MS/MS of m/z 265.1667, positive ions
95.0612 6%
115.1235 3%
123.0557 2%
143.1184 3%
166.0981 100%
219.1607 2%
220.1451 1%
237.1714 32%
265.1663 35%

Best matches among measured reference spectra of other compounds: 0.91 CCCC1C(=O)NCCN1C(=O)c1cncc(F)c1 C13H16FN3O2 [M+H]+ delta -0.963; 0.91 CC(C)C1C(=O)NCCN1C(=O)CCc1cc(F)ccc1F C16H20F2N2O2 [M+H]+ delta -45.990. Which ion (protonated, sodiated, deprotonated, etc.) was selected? [M+H]+. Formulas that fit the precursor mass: C13H20N4O2 (+3.0 ppm), C12H25ClN2O2 (-3.9 ppm), C8H21ClN8 (+6.3 ppm), C10H24N4O2S (-9.7 ppm); 8 CHNOPSFCl formulas within 10 ppm. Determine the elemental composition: C13H20N4O2. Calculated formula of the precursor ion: C13H21N4O2+. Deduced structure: C(C)CC1C(=O)NCCN1C(=O)Cc1cnn(C)c1. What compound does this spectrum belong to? 4-[2-(1-methyl-1H-pyrazol-4-yl)acetyl]-3-propylpiperazin-2-one. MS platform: Bruker timsTOF Pro 2. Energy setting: 20 eV. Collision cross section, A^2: 168.2.
